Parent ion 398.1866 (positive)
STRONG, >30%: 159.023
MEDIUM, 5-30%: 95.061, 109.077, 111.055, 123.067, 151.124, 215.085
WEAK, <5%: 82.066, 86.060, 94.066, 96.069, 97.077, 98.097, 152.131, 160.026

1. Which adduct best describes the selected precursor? [M+H]+
2. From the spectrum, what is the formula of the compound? C17H27N5O4S
3. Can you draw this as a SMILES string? CCc1noc(C2CC(O)CN2S(=O)(=O)c2c(C)nn(CC(C)C)c2C)n1
4. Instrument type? Bruker timsTOF Pro 2
5. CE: 60 eV
6. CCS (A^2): 187.8
